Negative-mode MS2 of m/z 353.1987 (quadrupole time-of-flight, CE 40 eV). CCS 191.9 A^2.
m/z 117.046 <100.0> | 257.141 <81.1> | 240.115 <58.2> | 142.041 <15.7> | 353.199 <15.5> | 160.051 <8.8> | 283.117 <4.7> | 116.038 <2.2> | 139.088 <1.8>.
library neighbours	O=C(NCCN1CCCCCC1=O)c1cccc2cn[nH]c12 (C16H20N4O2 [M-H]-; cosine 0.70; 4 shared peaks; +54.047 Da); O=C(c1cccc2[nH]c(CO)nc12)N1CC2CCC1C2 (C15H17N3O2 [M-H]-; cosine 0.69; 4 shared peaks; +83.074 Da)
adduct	[M-H]-
formula	C20H26N4O2
fragments	257.141 C14H17N4O-; 240.115 C14H14N3O-; 160.051 C8H6N3O-; 142.041 C8H4N3-; 117.046 C7H5N2-
rdbe	10
smiles	CC1(CC(=O)NC2CCCCC2NC(=O)c2cnc3cc[nH]c3c2)CC1
